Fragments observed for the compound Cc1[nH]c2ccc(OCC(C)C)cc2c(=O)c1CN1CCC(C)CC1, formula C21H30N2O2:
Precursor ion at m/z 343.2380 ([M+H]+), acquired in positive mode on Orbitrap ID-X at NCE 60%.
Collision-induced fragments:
100.112 <21>(C6H14N+)  160.076 <5>(C10H10NO+)  188.071 <100>(C11H10NO2+)  244.133 <12>(C15H18NO2+)
